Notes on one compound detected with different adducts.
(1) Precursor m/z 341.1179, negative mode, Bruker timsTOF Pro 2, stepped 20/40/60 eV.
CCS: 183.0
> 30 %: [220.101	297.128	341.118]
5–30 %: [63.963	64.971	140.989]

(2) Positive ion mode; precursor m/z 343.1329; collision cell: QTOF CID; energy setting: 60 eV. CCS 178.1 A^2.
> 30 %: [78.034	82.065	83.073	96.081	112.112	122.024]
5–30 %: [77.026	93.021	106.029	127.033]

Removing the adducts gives 342.1252 from 341.1179 as [M-H]-; 342.1256 from 343.1329 as [M+H]+.
FORMULA: C15H22N2O5S
FRAGMENTS: from the [M+H]+ precursor, 112.112 C7H14N+, 96.081 C6H10N+, 83.073 C5H9N+, 82.065 C5H8N+, 78.034 C5H4N+
SMILES: CCCC1(COC)CCCN1S(=O)(=O)c1ccc(C(=O)O)nc1
